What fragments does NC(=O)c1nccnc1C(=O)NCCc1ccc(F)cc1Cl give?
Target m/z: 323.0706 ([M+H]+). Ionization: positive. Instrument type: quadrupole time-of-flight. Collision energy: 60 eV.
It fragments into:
101.0388 : 999 C8H5+ | 102.0463 : 399 | 121.0453 : 375 C8H6F+ | 122.0526 : 173 C8H7F+ | 137.0156 : 172 C8H6Cl+ | 75.0231 : 165 C6H3+ | 157.0220 : 148 C8H7ClF+ | 95.0291 : 52 C6H4F+ | 129.0450 : 51 | 79.0292 : 46 C4H3N2+ | 74.0153 : 33 | 96.0369 : 25 C6H5F+
